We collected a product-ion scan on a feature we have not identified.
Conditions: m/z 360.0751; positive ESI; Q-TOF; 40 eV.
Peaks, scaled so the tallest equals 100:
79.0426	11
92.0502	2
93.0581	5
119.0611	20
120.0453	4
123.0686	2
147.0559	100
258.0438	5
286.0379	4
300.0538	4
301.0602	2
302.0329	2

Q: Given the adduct [M+H]+, what is the neutral mass? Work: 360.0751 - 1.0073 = 359.0678 Da.
Accurate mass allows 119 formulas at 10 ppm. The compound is C17H14ClN3O4 (+1.5 ppm, 12 rings plus double bonds).
Product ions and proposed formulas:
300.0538 C15H11ClN3O2+, loss of C2H4O2
286.0379 C14H9ClN3O2+, loss of C3H6O2 (methyl acetate or propionic acid)
147.0559 C8H7N2O+, loss of C9H8ClNO3
120.0453 C7H6NO+, loss of C10H9ClN2O3
119.0611 C7H7N2+, loss of C10H8ClNO4
79.0426 C5H5N+, loss of C12H10ClN2O4
Product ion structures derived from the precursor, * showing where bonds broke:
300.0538 *c1cc(*)c(NC(=O)c2cc(-c3ccncc3)on2)cc1Cl
147.0559 *c1cc(-c2ccncc2)on1
79.0426 *c1ccncc1
The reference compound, COc1cc(OC)c(NC(=O)c2cc(-c3ccncc3)on2)cc1Cl, has the formula C17H14ClN3O4.
